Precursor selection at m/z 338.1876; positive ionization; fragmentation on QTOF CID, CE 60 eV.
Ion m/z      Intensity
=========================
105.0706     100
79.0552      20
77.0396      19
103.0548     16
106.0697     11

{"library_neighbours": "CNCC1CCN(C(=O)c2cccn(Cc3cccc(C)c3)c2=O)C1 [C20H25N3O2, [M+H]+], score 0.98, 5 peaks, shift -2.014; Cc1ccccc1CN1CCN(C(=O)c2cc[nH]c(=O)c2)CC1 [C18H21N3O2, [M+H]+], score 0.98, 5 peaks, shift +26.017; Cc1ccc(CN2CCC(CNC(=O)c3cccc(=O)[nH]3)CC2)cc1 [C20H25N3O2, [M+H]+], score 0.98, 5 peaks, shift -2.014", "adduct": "[M+H]+", "neutral_mass": "337.1790", "formula": "C20H23N3O2", "precursor_ion": "C20H24N3O2+", "diagnostic_ions": "77.0396 = phenyl", "smiles": "Cc1ccc(CN2C(=O)CCC2C(=O)NC(C)c2ccccn2)cc1", "name": "1-[(4-methylphenyl)methyl]-5-oxo-N-[1-(pyridin-2-yl)ethyl]pyrrolidine-2-carboxamide"}
